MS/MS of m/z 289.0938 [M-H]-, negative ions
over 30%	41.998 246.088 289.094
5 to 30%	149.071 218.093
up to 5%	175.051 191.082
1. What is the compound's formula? C13H14N4O4
2. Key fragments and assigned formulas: 246.088 C12H12N3O3-, 218.093 C11H12N3O2-, 175.051 C9H7N2O2-, 149.071 C8H9N2O-, 41.998 CNO-
3. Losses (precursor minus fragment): CHNO (isocyanic acid) to 246.088
4. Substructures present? amide, imide, urea, benzene ring
5. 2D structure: CC(=O)Nc1ccc(NC(=O)CN2CC(=O)NC2=O)cc1
6. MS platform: Orbitrap ID-X
7. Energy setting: NCE 20
